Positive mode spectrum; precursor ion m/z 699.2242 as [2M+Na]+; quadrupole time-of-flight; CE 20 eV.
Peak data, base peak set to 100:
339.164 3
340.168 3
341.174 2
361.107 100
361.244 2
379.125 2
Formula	C18H15FN4O2
Precursor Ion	C36H30F2N8NaO4+
Rdbe	13
